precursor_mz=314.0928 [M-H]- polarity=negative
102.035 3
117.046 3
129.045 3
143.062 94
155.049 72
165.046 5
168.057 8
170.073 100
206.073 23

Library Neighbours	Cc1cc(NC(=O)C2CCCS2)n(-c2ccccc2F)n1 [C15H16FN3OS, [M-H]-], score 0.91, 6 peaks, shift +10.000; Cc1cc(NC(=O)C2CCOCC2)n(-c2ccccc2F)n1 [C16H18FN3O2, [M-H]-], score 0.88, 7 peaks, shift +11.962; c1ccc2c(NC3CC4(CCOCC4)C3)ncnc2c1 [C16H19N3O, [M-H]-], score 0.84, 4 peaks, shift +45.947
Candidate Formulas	C10H19ClFN3O5 (+1.1 ppm), C14H13F4N3O (+1.9 ppm), C10H21NO8S (+4.1 ppm), C11H20ClF2N3OS (+5.4 ppm); 49 CHNOPSFCl formulas within 10 ppm
Formula	C14H13F4N3O
Fragments	206.073 C10H9FN3O-; 170.073 C10H8N3-; 143.062 C9H7N2-
Groups	amide; benzene ring; pyrazole; trifluoromethyl; aryl fluoride
Name	4,4,4-trifluoro-N-[1-(2-fluorophenyl)-3-methyl-1H-pyrazol-5-yl]butanamide
Smiles	Cc1cc(NC(=O)CCC(F)(F)F)n(-c2ccccc2F)n1
Instrument	Bruker timsTOF Pro 2
Collision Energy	40 eV
Ccs	168.4
